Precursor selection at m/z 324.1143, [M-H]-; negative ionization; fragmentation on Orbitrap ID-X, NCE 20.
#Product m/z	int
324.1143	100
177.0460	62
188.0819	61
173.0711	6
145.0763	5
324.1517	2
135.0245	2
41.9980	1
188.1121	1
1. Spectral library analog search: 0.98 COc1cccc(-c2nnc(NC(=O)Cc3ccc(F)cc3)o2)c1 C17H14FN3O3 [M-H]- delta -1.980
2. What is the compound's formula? C18H16FN3O2
3. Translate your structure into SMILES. c1(-c2nnc(NC(=O)Cc3ccc(F)cc3)o2)cc(C)ccc1C
